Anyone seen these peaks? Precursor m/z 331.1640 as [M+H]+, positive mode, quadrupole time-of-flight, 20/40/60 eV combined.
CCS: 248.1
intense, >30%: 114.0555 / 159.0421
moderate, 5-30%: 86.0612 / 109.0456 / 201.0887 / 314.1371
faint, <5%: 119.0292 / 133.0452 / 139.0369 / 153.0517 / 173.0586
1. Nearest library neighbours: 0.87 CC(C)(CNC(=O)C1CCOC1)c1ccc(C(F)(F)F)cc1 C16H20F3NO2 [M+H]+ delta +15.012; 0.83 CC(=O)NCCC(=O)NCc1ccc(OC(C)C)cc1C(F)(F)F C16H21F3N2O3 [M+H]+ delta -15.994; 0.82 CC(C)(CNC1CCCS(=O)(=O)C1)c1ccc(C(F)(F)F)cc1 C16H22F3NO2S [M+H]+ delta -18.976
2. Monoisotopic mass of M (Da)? 330.1555
3. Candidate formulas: C11H27FN4O2S2 (+2.4 ppm), C12H27ClN2O6 (+2.9 ppm), C16H24F2N2OS (-3.1 ppm), C11H27N2O7P (+3.4 ppm), C16H21F3N2O2 (+3.7 ppm); 45 CHNOPSFCl formulas within 10 ppm
4. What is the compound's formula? C16H21F3N2O2
5. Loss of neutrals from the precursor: H3N (ammonia) to 314.1371
6. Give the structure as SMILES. CC(CC(N)=O)C(=O)NC(c1cccc(C(F)(F)F)c1)C(C)C
